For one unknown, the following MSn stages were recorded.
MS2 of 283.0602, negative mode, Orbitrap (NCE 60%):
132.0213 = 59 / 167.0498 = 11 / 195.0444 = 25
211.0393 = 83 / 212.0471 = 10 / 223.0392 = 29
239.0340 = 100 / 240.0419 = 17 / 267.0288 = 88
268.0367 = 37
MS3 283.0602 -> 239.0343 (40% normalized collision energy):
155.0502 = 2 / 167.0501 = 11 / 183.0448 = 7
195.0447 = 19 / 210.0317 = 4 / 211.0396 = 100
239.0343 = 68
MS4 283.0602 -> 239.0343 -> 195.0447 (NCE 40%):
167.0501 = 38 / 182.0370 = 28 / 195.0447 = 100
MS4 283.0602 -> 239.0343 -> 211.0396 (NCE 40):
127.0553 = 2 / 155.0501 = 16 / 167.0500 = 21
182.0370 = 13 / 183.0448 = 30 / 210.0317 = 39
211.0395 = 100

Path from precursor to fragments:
C16H11O5- -(C2H4O)-> C14H7O4- -(CO2)-> C13H7O2-
C16H11O5- -(C2H4O)-> C14H7O4- -(CO)-> C13H7O3-
1. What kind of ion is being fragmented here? [M-H]-
2. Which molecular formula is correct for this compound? C16H12O5
3. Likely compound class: Isoflavonoids / O-methylated isoflavonoids
4. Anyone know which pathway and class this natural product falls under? Shikimates and Phenylpropanoids; Isoflavonoids; Isoflavones
5. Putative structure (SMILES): COc1ccc(-c2coc3cc(O)cc(O)c3c2=O)cc1
6. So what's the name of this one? biochanin A
7. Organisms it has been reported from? Trifolium pratense, Trifolium repens and 73 more
